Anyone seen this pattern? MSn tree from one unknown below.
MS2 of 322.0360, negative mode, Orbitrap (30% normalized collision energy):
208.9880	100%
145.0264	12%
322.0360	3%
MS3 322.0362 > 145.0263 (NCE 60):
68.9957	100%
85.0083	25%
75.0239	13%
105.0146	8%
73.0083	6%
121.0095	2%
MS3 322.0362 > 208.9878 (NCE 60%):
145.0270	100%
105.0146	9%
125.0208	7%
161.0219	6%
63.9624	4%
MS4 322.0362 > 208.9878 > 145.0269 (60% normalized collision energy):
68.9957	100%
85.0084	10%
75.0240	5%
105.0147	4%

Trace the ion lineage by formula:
C12H11F3NO4S- -(C5H7NO4S)-> C7H4F3-
By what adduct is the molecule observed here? [M-H]-. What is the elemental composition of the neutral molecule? C12H12F3NO4S. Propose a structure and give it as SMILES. O=C(O)C1CCCN1S(=O)(=O)c1cccc(C(F)(F)F)c1.
